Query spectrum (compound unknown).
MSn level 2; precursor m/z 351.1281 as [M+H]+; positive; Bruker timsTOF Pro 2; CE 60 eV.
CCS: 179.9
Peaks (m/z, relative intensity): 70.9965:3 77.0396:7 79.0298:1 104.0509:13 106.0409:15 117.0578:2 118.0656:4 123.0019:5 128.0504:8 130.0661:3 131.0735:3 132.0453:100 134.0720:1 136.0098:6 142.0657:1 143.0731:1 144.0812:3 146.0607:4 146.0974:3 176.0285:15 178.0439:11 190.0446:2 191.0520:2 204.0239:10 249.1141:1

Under [M+H]+, neutral M equals 351.1281 - 1.0073 = 350.1208 Da.
Against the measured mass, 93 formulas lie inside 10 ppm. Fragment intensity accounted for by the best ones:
C16H19FN4O2S -1.3 ppm, 99%
C19H18N4OS +2.0 ppm, 100%
C17H23N2O2PS -2.7 ppm, 99%
C18H20ClFN2O2 +3.1 ppm, 98%
C18H23ClN2OS -3.3 ppm, 99%
Equal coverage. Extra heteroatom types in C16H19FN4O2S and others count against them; C19H18N4OS stands (+2.0 ppm, RDBE 13).
What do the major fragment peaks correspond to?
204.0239 C9H6N3OS+, loss of C10H13N
178.0439 C8H8N3S+, loss of C11H11NO
176.0285 C8H6N3S+, loss of C11H13NO
132.0453 C8H6NO+, loss of C11H13N3S
104.0509 C7H6N+, loss of C12H13N3OS
Annotation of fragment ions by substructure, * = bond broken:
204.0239 *C(=O)c1sc(-c2ncccn2)nc1C
178.0439 *c1sc(-c2ncccn2)nc1C
176.0285 *c1sc(-c2ncccn2)nc1C
Annotation: Cc1nc(-c2ncccn2)sc1C(=O)N1CCCCc2ccccc21, C19H18N4OS
